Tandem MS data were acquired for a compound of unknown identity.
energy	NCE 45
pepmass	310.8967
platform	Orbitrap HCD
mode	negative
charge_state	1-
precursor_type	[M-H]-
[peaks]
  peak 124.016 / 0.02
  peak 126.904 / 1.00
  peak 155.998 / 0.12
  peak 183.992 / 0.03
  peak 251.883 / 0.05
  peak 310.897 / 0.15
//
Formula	C8H6ClIO3
Smiles	COC(=O)c1cc(Cl)c(O)c(I)c1
